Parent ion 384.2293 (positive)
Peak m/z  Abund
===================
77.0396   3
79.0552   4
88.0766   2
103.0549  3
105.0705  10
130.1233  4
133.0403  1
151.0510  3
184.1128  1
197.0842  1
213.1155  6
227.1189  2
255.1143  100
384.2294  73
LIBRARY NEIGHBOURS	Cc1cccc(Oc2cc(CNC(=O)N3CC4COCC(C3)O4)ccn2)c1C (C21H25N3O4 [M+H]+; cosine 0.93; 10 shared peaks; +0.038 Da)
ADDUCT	[M+H]+
NEUTRAL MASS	383.2209
FORMULA	C22H29N3O3
DIAGNOSTIC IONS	77.0396 = phenyl
SMILES	Cc1cccc(Oc2cc(CNC(=O)N3CCC(C)OC(C)C3)ccn2)c1C
INSTRUMENT	Bruker timsTOF Pro 2
COLLISION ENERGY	20/40/60 eV combined
CCS	195.5
